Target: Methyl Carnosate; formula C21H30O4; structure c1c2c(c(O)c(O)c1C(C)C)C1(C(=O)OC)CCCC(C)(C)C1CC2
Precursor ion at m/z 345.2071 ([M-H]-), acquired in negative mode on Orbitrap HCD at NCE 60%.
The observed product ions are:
Large (> 30 %): m/z 286.192,271.169
Medium (5–30 %): m/z 285.185,215.107,203.108
Small (≤ 5 %): m/z 257.154,229.123,217.123
